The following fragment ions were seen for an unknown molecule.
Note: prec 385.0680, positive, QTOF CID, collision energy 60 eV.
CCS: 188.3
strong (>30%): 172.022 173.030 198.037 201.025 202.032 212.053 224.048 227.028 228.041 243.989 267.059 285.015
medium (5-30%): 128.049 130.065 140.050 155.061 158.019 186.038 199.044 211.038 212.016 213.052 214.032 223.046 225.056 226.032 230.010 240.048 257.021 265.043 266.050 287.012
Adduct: [M+H]+. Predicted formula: C19H16N2O3S2. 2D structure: C1CC(Sc2nc3cc(-c4ccccc4)sc3c(=O)n2CC=C)C(=O)O1.
